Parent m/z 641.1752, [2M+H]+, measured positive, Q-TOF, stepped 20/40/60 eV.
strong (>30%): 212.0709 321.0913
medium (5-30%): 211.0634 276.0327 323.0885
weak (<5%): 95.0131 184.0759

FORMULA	C15H16N2O4S
FRAGMENTS	276.0327 C13H10NO4S+; 212.0709 C13H10NO2+
GROUPS	amide, sulfonamide, benzene ring, furan
SMILES	CCNS(=O)(=O)c1ccc2c(c1)N(C(=O)c1ccco1)CC2
